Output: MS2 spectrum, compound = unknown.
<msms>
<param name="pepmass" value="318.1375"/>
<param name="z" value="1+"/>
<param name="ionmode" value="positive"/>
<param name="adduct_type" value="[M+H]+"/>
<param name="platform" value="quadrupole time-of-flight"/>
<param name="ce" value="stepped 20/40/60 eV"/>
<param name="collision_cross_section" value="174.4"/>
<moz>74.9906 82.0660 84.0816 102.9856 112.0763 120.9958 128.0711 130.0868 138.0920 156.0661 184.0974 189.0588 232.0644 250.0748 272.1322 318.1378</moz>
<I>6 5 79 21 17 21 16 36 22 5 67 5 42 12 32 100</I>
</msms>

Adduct [M+H]+ -> M = 318.1375 - 1.0073 = 317.1302 Da
Within 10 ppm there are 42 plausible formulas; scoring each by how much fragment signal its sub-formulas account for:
C13H21FN3O3P -0.7 ppm, 83%
C12H17F2N5O3 +0.9 ppm, 85%
C14H23NO5S +1.7 ppm, 100%
C16H20N3O2P +2.9 ppm, 74%
C8H24N5O4PS +4.9 ppm, 93%
C14H23NO5S was retained as the molecular formula: +1.7 ppm, RDBE 4, best fragment agreement.
Main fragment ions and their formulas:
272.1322 C13H22NO3S+, loss of formic acid (or H2O + CO) (CH2O2)
232.0644 C9H14NO4S+, loss of C5H10O
184.0974 C9H14NO3+, loss of C5H10O2S
138.0920 C8H12NO+, loss of C6H12O4S
130.0868 C6H12NO2+, loss of C8H12O3S
102.9856 C3H3O2S+, loss of C11H21NO3
84.0816 C5H10N+, loss of C9H14O5S
Annotation: CC1(C(=O)O)CCN(C(=O)CCS(=O)(=O)C2CCCC2)C1, C14H23NO5S
